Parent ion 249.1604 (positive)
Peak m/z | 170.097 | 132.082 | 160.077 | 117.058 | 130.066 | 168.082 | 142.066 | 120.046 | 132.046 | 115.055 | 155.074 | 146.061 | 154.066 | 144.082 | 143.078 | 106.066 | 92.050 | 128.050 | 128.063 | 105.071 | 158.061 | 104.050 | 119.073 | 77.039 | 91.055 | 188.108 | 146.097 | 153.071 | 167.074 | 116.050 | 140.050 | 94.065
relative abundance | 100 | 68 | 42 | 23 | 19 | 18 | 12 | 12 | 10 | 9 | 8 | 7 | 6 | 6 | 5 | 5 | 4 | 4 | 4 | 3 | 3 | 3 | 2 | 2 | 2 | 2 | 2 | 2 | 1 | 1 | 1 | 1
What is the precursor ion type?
[M+H]+
Which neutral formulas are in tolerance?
C7H20N8S (-0.2 ppm), C11H21FN2O3 (-2.0 ppm), C14H20N2O2 (+2.6 ppm); 7 CHNOPSFCl formulas within 10 ppm
Best-fit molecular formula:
C14H20N2O2
Write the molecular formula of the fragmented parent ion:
C14H21N2O2+
Present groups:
amide; alcohol; aniline nitrogen; benzene ring
Structural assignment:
O=C(NCCO)c1ccccc1NCC1CCC1
Instrument:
Bruker timsTOF Pro 2
CE:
40 eV
CCS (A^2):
160.9
